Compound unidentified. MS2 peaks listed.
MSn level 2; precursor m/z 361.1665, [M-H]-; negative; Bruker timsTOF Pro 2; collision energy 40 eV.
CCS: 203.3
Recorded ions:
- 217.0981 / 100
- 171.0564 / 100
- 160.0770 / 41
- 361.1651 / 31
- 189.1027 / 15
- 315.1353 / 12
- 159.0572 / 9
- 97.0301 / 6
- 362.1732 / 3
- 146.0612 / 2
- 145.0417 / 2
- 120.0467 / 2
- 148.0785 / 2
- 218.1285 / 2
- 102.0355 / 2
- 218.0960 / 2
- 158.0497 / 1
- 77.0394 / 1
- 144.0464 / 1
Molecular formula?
C21H22N4O2
Compound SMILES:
O=C(c1ccccc1)N1CCN(CCc2nc3ccccc3c(=O)[nH]2)CC1
Which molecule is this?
2-[2-(4-benzoylpiperazin-1-yl)ethyl]-3,4-dihydroquinazolin-4-one
